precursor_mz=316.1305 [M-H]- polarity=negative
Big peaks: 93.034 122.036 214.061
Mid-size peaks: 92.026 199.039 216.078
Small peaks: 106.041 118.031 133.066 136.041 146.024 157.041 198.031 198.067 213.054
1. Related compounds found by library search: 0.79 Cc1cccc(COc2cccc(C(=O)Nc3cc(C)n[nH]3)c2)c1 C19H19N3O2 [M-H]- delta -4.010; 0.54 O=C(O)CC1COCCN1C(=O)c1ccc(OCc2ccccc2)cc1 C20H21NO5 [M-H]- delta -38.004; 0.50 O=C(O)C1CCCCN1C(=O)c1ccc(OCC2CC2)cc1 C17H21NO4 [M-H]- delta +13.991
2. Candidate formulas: C16H19N3O4 (+0.7 ppm), C17H20FN3S (+5.0 ppm), C15H24ClNO4 (-5.1 ppm), C15H22F2NO2P (+6.8 ppm), C9H24FN5O2S2 (+7.0 ppm); 42 CHNOPSFCl formulas within 10 ppm
3. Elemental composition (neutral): C16H19N3O4
4. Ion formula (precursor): C16H18N3O4-
5. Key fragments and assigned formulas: 216.078 C11H10N3O2-; 214.061 C11H8N3O2-; 146.024 C8H4NO2-; 122.036 C5H4N3O-; 93.034 C6H5O-; 92.026 C4H2N3-
6. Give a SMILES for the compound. Cc1cc(NC(=O)c2cccc(OCC(=O)O)c2)nn1C(C)C
7. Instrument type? Bruker timsTOF Pro 2
8. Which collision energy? 60 eV
9. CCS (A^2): 170.3
